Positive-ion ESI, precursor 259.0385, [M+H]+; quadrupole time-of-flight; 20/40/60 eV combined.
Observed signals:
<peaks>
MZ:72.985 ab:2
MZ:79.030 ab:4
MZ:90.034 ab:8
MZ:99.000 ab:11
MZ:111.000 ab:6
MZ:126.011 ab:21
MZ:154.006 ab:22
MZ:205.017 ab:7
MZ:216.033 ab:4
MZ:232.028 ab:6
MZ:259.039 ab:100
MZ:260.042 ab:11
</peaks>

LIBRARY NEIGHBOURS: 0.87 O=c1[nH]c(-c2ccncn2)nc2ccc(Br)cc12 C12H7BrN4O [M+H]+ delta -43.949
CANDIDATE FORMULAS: C12H7ClN4O (+1.5 ppm), C17H6O3 (-1.8 ppm), C11H12Cl2N2O (-5.6 ppm), C7H15O6PS (-5.7 ppm); 40 CHNOPSFCl formulas within 10 ppm
FORMULA: C12H7ClN4O
PRECURSOR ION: C12H8ClN4O+
SMILES: O=c1[nH]c(-c2ccncn2)nc2ccc(Cl)cc12
